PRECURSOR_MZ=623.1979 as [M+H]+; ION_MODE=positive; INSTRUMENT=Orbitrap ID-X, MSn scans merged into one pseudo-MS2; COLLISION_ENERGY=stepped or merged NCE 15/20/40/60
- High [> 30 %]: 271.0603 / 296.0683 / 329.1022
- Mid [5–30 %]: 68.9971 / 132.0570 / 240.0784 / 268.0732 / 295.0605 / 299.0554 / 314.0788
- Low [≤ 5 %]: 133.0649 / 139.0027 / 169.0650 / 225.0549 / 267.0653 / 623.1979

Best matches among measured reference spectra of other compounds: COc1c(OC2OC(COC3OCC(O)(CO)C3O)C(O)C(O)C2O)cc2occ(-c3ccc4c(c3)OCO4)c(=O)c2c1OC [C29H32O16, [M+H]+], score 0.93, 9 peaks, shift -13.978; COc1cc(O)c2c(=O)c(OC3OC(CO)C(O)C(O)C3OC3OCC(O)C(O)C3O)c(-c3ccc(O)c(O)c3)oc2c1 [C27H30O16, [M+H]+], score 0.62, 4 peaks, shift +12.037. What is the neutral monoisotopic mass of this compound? 622.1898. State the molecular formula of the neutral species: C29H34O15. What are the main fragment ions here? 329.1022 C18H17O6+, 296.0683 C17H12O5+, 295.0605 C17H11O5+, 268.0732 C16H12O4+, 68.9971 C3HO2+. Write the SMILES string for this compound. COc1ccc(-c2coc3c(OC)c(OC)cc(OC4OC(CO)C(O)C(O)C4OC4OCC(O)C(O)C4O)c3c2=O)cc1.
